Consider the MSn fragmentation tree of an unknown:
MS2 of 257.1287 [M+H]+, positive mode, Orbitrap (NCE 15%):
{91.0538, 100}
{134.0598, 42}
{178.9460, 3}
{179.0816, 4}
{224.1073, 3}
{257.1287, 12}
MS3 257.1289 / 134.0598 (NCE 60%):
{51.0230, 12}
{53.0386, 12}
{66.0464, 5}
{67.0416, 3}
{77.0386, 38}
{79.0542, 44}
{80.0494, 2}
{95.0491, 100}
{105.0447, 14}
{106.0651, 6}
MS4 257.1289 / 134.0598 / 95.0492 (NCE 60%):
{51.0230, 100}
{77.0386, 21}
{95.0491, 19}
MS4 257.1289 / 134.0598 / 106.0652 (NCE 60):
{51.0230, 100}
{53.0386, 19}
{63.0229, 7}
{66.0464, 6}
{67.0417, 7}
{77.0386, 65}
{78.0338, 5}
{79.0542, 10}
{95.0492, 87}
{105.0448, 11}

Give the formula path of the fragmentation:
C15H17N2O2+, minus C7H9NO gives C8H8NO+, minus C2HN gives C6H7O+
C15H17N2O2+, minus C7H9NO gives C8H8NO+, minus CO gives C7H8N+
What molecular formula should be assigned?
C15H16N2O2
Which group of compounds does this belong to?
Benzene and substituted derivatives / Phenylmethylamines
Molecule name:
TH34
Annotated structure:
Cc1ccc(C(=O)NO)cc1NCc1ccccc1
